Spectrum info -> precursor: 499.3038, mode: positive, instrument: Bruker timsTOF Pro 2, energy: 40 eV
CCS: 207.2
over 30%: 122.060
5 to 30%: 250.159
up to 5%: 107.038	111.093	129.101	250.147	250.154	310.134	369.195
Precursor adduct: [2M+H]+. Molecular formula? C13H19N3O2. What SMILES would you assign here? [nH]1ccc(C(=O)N2CCNC(=O)CC2C)c1CC.
